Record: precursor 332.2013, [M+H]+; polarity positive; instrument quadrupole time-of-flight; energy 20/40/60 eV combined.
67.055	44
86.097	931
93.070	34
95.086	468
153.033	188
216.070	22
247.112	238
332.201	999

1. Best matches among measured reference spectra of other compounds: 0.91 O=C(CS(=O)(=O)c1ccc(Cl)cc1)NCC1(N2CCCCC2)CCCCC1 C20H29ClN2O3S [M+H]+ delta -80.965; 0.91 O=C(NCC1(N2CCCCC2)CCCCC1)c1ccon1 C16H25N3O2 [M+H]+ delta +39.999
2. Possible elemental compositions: C15H27ClFN5 (+0.4 ppm), C12H28ClF2N5O (-3.1 ppm), C15H29N3O3S (+3.2 ppm), C13H26FN7S (-4.3 ppm), C15H26FN3O4 (+9.9 ppm); 22 CHNOPSFCl formulas within 10 ppm
3. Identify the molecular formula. C15H29N3O3S
4. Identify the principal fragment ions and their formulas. 247.112 C10H19N2O3S+; 95.086 C7H11+; 93.070 C7H9+; 86.097 C5H12N+; 67.055 C5H7+
5. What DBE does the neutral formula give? 3
6. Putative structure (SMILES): CNS(=O)(=O)CC(=O)NCC1(N2CCCCC2)CCCCC1
